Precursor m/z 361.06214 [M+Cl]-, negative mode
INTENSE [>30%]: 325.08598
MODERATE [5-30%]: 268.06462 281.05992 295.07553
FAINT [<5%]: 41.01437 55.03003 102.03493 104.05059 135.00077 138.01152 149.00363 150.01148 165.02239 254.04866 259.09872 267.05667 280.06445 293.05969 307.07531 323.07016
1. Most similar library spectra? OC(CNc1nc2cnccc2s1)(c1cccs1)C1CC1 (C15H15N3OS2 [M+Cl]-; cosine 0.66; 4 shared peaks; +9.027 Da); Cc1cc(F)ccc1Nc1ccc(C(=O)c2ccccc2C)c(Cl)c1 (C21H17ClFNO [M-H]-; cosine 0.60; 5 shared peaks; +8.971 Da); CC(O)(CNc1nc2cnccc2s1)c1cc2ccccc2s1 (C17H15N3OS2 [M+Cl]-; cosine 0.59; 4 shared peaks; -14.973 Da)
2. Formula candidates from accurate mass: C13H20ClFO6 (-1.6 ppm), C17H15ClN4O (-2.1 ppm), C14H18N2O5S (-2.8 ppm), C10H14F4N6S (-2.9 ppm), C14H24ClFOS2 (-4.2 ppm); 38 CHNOPSFCl formulas within 5 ppm
3. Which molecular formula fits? C17H15ClN4O
4. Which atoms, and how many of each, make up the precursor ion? C17H15Cl2N4O-
5. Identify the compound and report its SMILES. OCCNc1nc(-c2ccccc2)nnc1-c1ccc(Cl)cc1
6. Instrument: Orbitrap ID-X, MSn scans merged into one pseudo-MS2
7. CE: NCE 15/20/40/60 merged
